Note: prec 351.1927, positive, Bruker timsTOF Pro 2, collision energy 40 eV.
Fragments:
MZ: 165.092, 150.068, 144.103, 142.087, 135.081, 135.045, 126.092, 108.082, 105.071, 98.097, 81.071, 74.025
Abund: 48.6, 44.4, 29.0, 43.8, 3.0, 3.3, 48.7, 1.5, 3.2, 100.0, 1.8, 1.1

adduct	[M+H]+
formula	C18H26N2O5
smiles	COc1ccc(OC)c(CCNC(=O)N2CCC(C)C(C(=O)O)C2)c1
